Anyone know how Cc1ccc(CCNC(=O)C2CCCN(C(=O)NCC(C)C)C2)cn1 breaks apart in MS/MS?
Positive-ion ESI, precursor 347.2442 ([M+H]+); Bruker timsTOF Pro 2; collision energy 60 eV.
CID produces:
m/z        I(rel)
=====================
120.081    100
84.081     67
163.087    60
107.073    50
137.108    31
77.038     8
92.050     6
112.076    6
106.065    3
91.055     2
104.050    2
67.054     2
